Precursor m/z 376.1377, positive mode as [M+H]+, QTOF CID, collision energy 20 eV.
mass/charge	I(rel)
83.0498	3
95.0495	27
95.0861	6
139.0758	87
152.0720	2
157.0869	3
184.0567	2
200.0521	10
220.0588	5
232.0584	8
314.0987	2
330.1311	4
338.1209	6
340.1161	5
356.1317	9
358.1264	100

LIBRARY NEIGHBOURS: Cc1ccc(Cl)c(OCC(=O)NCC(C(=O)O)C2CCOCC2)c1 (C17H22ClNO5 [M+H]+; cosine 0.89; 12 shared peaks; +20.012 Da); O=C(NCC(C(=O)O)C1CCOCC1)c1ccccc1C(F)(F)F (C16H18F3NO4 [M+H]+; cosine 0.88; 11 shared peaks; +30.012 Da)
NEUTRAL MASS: 375.1294
FORMULA: C17H20F3NO5
NEUTRAL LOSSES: H2O (water) to 358.1264
GROUPS: carboxylic acid; amide; benzene ring; trifluoromethyl
SMILES: O=C(COc1ccccc1C(F)(F)F)NCC(C(=O)O)C1CCOCC1
